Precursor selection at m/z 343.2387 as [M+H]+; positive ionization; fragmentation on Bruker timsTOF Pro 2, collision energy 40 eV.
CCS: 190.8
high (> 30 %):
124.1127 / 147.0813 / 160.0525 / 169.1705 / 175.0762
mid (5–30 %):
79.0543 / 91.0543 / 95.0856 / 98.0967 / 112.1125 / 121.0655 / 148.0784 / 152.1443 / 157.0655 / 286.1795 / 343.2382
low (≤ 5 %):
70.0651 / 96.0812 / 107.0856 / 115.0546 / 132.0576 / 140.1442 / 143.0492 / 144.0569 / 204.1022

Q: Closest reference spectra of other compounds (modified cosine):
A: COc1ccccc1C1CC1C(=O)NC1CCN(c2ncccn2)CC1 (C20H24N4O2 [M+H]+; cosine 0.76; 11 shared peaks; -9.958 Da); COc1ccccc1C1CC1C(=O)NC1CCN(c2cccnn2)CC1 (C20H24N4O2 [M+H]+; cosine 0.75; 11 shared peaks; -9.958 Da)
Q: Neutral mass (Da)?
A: 342.2307
Q: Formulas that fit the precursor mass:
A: C18H31FN2O3 (-1.3 ppm), C21H30N2O2 (+2.0 ppm), C18H34ClF3 (+3.8 ppm), C18H34N2O2S (-7.8 ppm); 22 CHNOPSFCl formulas within 10 ppm
Q: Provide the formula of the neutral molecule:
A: C21H30N2O2
Q: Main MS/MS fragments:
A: 175.0762 C11H11O2+; 160.0525 C10H8O2+; 124.1127 C8H14N+
Q: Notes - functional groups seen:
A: amide, methoxy, tertiary amine, benzene ring, pyrrolidine
Q: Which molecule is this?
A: 1-ethyl-1'-[2-(4-methoxyphenyl)cyclopropanecarbonyl]-2,2'-bipyrrolidine
Q: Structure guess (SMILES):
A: CCN1CCCC1C1CCCN1C(=O)C1CC1c1ccc(OC)cc1
